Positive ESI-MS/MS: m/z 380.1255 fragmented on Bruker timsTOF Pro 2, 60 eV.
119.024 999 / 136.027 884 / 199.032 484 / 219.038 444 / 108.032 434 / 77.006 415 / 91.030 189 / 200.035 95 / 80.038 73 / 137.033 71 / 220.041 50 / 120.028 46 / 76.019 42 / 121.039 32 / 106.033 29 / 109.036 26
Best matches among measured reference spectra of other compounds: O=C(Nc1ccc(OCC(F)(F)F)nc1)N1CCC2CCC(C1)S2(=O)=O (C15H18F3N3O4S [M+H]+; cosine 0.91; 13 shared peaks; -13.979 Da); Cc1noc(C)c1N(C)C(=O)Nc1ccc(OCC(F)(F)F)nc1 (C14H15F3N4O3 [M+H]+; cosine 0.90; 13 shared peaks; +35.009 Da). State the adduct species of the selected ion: [M+H]+. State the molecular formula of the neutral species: C15H20F3N3O3S. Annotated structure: CC1(C)CCN(C(=O)Nc2ccc(OCC(F)(F)F)nc2)CCS1=O.
